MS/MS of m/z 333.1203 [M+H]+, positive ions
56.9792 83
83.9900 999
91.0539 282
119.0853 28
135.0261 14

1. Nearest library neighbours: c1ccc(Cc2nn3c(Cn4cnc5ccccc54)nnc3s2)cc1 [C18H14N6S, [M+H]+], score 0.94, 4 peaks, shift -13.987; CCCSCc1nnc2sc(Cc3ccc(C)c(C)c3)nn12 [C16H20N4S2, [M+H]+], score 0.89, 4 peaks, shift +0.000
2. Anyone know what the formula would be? C16H20N4S2
3. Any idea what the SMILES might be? CCCSCc1nnc2sc(C(CC)c3ccccc3)nn12
4. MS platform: Orbitrap ID-X
5. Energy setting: 60% (normalized)
